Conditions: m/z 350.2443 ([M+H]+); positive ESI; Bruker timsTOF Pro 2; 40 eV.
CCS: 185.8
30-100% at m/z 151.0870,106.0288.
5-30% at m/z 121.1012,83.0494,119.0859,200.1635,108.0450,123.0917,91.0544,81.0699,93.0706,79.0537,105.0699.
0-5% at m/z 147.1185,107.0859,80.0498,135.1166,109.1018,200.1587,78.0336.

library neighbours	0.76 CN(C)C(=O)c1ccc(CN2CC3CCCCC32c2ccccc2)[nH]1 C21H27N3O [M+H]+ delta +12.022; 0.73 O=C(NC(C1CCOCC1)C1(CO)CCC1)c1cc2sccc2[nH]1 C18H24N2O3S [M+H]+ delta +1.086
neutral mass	349.2365
candidate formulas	C19H31N3O3 (+1.4 ppm), C18H36ClNO3 (-3.9 ppm), C13H32N7O2P (+4.3 ppm), C19H34ClF2N (+6.4 ppm); 16 CHNOPSFCl formulas within 10 ppm
formula	C19H31N3O3
smiles	CN(C)C(=O)c1ccc(CNC(C2CCOCC2)C2(CO)CCC2)[nH]1
